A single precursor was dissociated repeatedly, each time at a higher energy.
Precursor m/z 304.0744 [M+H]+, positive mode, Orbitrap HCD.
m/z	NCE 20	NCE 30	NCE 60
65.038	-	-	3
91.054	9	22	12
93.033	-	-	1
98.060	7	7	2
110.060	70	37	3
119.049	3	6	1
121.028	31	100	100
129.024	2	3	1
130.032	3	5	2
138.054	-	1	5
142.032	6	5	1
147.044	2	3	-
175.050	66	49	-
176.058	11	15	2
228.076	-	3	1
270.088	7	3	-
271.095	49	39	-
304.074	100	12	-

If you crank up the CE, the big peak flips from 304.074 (C14H14N3O3S+) to 121.028 (C7H5O2+).
Which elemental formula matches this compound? C14H13N3O3S
Structure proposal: Cc1nc(SCC2=NNC(=O)c3ccccc3O2)oc1C
